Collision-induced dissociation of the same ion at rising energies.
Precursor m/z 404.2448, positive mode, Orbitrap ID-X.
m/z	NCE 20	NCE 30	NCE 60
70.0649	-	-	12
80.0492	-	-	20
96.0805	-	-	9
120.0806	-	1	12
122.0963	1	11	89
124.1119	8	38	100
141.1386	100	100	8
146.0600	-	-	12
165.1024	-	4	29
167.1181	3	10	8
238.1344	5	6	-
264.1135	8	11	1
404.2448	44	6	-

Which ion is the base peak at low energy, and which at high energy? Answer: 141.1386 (C8H17N2+) and 124.1119 (C8H14N+), respectively.
adduct: [M+H]+
fragments: 264.1135 C16H14N3O+, 167.1181 C9H15N2O+, 165.1024 C9H13N2O+, 146.0600 C9H8NO+, 141.1386 C8H17N2+, 124.1119 C8H14N+, 122.0963 C8H12N+, 120.0806 C8H10N+
formula: C24H29N5O
smiles: O=C(NCc1cccc(Cn2cnc3ccccc32)c1)NC1CCN2CCCC2C1
